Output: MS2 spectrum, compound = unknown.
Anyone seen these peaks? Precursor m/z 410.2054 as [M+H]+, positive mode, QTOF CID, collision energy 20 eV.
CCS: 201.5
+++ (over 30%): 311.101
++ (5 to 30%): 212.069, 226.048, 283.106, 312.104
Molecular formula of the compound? C21H26F3N3O2. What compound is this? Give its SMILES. CCN(CC(=O)N1CCCCCC1)C(=O)c1cc2cc(C(F)(F)F)ccc2n1C.
